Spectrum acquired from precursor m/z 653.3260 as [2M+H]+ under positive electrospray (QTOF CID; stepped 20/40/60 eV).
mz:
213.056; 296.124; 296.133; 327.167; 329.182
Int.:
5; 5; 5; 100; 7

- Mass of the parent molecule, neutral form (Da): 326.1606
- Predicted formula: C17H21F3N2O
- Degree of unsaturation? 7
